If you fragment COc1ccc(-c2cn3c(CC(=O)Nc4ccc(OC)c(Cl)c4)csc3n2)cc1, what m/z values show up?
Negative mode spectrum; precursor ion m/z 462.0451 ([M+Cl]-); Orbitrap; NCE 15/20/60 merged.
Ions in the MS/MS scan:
mz	I(rel)
167.985	36
189.012	427
204.035	999
228.035	29
243.059	271
426.068	570
462.046	22
